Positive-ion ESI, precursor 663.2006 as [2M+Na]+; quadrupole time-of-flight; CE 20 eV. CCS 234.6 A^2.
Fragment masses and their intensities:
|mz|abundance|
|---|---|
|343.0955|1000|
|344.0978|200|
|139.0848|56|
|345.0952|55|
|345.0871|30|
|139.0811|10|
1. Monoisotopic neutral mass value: 320.1055
2. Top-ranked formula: C13H16N6O2S
3. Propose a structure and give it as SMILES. CNC(=O)CCN(C)C(=O)Nc1nnc(-c2ccccn2)s1
